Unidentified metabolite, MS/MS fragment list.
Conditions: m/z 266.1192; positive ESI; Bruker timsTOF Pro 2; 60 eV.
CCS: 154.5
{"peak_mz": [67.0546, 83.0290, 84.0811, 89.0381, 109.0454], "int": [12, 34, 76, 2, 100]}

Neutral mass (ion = [M+H]+): 266.1192 - 1.0073 = 265.1119 Da.
Elemental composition C14H16FNO3 (+1.9 ppm, RDBE 7), picked from 17 formulas within 10 ppm.
Which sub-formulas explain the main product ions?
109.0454 C7H6F+, loss of C7H11NO3; fluorobenzyl
84.0811 C5H10N+, loss of C9H7FO3
67.0546 C5H7+, loss of C9H10FNO3
Formula C14H16FNO3 - structure O=C(Cc1cccc(F)c1)NC1(C(=O)O)CCCC1.
